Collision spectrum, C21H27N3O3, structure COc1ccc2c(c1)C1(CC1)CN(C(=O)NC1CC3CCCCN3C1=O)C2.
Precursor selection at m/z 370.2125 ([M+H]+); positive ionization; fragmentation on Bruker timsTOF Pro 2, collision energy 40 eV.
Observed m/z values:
84.0812,6 C5H10N+
138.0922,19 C8H12NO+
141.0707,7 C11H9+
142.0781,3 C11H10+
143.0857,4 C11H11+
145.0655,5 C10H9O+
153.1029,33 C8H13N2O+
158.0737,52 C9H8N3+
160.0768,4 C10H10NO+
173.0968,100 C12H13O+
181.0980,57 C9H13N2O2+
188.1081,9 C12H14NO+
190.1233,29 C12H16NO+
